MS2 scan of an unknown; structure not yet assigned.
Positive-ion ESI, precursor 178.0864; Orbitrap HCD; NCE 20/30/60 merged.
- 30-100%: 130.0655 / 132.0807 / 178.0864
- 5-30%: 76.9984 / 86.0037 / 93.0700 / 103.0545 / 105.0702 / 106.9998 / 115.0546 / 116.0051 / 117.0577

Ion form [M+H]+; neutral M computed as 178.0864 - 1.0073 = 177.0791.
Tolerance 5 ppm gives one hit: C10H11NO2, mass error +0.8 ppm, RDBE 6.
Breaking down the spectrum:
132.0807 C9H10N+, loss of formic acid (or H2O + CO) (CH2O2)
130.0655 C9H8N+, loss of CH4O2
117.0577 C8H7N+, loss of C2H5O2
115.0546 C9H7+, loss of CH5NO2
105.0702 C8H9+, loss of C2H3NO2
103.0545 C8H7+, loss of C2H5NO2
93.0700 C7H9+, loss of C3H3NO2
These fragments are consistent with 1,2,3,4-tetrahydroisoquinoline-4-carboxylic acid, C10H11NO2 (O=C(O)C1CNCc2ccccc21).
Stereochemical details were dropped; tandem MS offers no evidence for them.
